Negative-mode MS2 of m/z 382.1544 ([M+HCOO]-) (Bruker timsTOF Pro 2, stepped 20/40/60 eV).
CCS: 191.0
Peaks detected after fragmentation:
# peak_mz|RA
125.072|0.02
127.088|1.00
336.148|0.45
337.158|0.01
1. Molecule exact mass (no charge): 337.1557
2. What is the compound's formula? C17H24ClN3O2
3. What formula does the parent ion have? C18H25ClN3O4-
4. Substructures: amide, urea, benzene ring, pyrrolidine, aryl chloride
5. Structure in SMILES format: CNC(=O)C1CCCN1C(=O)NCC(C)(C)c1cccc(Cl)c1
